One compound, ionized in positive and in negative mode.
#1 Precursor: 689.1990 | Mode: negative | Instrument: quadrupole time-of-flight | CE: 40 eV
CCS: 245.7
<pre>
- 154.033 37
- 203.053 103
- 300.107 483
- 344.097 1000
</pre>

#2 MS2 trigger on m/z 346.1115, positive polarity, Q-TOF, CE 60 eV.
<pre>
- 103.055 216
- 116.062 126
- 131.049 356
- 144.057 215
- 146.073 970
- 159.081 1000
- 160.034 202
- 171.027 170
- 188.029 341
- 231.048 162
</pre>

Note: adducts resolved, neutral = 345.1031 from 689.1990 as [2M-H]-; 345.1042 from 346.1115 as [M+H]+.
Question: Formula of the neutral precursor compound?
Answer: C18H19NO4S
Question: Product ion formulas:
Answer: from the [2M-H]- precursor, 344.097 C18H18NO4S-, 300.107 C17H18NO2S-, 203.053 C12H11OS-, 154.033 C7H8NOS-
Question: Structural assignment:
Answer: COc1ccc(-c2cc(C(=O)N3CCCC3C(=O)O)sc2C)cc1
